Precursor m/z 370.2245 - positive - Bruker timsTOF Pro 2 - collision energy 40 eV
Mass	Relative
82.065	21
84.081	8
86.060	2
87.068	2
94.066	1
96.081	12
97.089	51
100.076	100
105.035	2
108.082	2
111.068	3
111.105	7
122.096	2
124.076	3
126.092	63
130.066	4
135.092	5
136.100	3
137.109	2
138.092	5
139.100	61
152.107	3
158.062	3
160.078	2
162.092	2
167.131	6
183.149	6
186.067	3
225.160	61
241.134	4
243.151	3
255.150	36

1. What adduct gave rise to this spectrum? [M+H]+
2. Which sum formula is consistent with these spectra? C20H27N5O2
3. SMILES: O=C(Cn1cc(-c2ccccc2)nn1)N1CCCCC1CN1CCOCC1
